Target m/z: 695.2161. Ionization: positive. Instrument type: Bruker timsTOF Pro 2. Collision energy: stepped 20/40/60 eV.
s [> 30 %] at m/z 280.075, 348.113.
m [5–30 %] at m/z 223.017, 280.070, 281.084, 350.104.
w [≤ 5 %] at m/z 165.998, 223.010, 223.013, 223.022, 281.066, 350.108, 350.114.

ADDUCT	[2M+H]+
FORMULA	C15H17N5O3S
FRAGMENTS	280.075 C12H14N3O3S+, 223.017 C9H7N2O3S+
RDBE	10
NAME	N-[3-(1H-imidazol-1-yl)propyl]-1,3-dimethyl-2,4-dioxo-1H,2H,3H,4H-thieno[2,3-d]pyrimidine-6-carboxamide
SMILES	Cn1c(=O)c2cc(C(=O)NCCCn3ccnc3)sc2n(C)c1=O
